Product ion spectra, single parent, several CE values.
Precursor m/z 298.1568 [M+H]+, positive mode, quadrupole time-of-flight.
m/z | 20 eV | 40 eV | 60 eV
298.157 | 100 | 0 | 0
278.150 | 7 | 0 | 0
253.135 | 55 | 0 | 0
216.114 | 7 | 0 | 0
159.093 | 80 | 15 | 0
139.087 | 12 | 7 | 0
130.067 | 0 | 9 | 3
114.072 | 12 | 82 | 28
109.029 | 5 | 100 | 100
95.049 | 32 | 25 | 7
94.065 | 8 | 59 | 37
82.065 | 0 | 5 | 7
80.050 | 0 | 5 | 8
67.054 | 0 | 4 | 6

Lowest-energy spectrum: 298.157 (C14H21FN3O3+) on top. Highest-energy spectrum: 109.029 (C6H5O2+) on top.
- Major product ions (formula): 253.135 C13H18FN2O2+, 159.093 C7H12FN2O+, 139.087 C7H11N2O+, 114.072 C6H9FN+, 109.029 C6H5O2+, 94.065 C6H8N+
- So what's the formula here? C14H20FN3O3
- Resolved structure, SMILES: Cc1ccc(C(=O)N(C)CC2CC(F)CN2CC(N)=O)o1
